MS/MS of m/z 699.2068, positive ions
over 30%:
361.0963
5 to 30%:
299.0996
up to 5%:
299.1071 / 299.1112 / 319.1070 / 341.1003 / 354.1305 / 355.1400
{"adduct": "[2M+Na]+", "formula": "C16H16F2N2O4", "instrument": "Bruker timsTOF Pro 2", "collision_energy": "stepped 20/40/60 eV", "ccs": "260.4"}
